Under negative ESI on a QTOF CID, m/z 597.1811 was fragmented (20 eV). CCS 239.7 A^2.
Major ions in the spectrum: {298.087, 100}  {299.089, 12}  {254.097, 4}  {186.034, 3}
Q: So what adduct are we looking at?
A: [2M-H]-
Q: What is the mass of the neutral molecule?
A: 299.0940
Q: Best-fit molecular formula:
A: C12H17N3O4S
Q: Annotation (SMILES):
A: Cc1n[nH]c(C)c1S(=O)(=O)N1CC2(CCC2)C1C(=O)O
